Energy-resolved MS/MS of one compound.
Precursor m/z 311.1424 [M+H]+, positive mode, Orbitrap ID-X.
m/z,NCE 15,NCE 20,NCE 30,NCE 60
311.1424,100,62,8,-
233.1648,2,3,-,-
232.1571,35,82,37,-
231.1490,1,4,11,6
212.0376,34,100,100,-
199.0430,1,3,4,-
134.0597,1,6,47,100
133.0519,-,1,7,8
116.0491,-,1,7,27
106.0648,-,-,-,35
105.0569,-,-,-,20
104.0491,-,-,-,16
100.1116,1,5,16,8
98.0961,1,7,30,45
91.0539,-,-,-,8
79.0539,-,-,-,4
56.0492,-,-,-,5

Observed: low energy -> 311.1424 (C15H23N2O3S+) base peak; high energy -> 134.0597 (C8H8NO+) base peak.
So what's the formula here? C15H22N2O3S. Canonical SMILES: c1cccc(C(=O)N2CCC(C)CC2)c1N(C)S(C)(=O)=O.
